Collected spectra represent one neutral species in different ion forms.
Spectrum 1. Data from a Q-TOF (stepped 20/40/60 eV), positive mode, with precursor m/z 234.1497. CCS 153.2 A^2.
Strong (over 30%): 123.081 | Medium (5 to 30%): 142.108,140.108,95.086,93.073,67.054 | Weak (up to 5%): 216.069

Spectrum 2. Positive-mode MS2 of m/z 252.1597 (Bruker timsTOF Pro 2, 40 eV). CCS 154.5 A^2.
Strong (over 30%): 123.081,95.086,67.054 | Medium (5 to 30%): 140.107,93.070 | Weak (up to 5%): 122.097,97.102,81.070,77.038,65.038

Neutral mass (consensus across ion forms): 251.1530 from 234.1497 as [M+H-H2O]+; 251.1524 from 252.1597 as [M+H]+
{"formula": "C14H21NO3", "fragments": "from the [M+H-H2O]+ precursor, 140.108 C8H14NO+; 123.081 C8H11O+; 95.086 C7H11+; 67.054 C5H7+", "smiles": "O=C(NC1CCCCCC1C(=O)O)C1CC=CC1"}
